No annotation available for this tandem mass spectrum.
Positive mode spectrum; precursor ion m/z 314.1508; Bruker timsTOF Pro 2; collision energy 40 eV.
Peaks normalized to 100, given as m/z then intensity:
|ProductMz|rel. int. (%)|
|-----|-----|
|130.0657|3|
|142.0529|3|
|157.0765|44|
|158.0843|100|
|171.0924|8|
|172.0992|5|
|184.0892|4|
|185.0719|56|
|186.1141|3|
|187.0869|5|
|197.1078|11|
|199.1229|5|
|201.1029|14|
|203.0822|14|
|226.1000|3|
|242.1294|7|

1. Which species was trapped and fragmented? [M+H]+
2. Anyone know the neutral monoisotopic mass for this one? 313.1426
3. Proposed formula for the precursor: C17H20N3O3+
4. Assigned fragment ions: 185.0719 C11H9N2O+; 158.0843 C10H10N2+; 157.0765 C10H9N2+
5. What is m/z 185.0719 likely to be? C11H9N2O+
6. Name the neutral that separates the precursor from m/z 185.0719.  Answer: C6H11NO2
7. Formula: C17H19N3O3
8. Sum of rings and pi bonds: 10
9. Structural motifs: carboxylic acid; amide; benzene ring
10. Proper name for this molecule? 2-[N-cyclopropyl-1-(2,3-dimethylquinoxalin-6-yl)formamido]propanoic acid
11. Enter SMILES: Cc1nc2ccc(C(=O)N(C3CC3)C(C)C(=O)O)cc2nc1C
